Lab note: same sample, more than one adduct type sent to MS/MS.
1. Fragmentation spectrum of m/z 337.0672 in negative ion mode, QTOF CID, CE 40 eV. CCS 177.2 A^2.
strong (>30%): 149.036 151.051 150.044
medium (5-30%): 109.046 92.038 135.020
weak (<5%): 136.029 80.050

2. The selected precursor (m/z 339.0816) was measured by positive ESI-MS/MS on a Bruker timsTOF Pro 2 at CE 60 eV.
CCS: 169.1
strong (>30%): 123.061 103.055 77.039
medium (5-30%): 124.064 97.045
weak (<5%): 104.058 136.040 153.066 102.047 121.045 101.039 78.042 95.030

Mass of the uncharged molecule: 338.0745 from 337.0672 as [M-H]-; 338.0743 from 339.0816 as [M+H]+.
formula: C15H15FN2O4S
fragments: from the [M-H]- precursor, 151.051 C7H7N2O2-, 150.044 C7H6N2O2-, 135.020 C6H3N2O2-, 109.046 C7H6F-, 92.038 C5H4N2-
smiles: COC(=O)c1ccnc(NS(=O)(=O)Cc2ccc(C)c(F)c2)c1
